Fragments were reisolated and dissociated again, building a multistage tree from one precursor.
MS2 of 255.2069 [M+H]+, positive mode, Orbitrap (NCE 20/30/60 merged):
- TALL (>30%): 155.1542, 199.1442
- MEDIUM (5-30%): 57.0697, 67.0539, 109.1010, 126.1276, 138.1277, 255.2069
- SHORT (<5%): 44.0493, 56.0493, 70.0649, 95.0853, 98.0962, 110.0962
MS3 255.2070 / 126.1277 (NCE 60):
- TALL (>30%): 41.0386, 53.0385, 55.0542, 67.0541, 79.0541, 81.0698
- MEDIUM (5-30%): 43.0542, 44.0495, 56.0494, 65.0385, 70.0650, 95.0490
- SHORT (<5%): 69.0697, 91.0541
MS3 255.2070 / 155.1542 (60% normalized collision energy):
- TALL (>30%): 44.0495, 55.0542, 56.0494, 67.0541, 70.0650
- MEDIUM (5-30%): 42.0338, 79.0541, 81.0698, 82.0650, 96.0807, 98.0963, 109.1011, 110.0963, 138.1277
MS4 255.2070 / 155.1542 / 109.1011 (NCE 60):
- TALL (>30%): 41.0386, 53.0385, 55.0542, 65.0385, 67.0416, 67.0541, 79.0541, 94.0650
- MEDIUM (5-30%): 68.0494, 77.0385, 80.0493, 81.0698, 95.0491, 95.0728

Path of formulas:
C14H27N2O2+, minus C6H11NO2 gives C8H16N+
C14H27N2O2+, minus C5H8O2 gives C9H19N2+, minus CH6N2 gives C8H13+
{"formula": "C14H26N2O2", "smiles": "CC(C)(C)OC(=O)N1CCCC2(CCNCC2)C1"}
